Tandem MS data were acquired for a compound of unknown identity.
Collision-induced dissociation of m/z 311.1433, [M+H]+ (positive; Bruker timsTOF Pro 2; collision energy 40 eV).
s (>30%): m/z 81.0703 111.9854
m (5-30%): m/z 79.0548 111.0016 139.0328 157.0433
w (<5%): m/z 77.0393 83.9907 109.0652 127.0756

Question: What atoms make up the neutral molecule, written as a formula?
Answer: C15H22N2O3S
Question: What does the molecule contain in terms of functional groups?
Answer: ester, amide, thiazole
Question: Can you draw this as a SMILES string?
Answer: CCOC(=O)C1CCC(N(CC)C(=O)c2cscn2)CC1
Question: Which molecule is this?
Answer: ethyl 4-(N-ethyl-1,3-thiazole-4-amido)cyclohexane-1-carboxylate
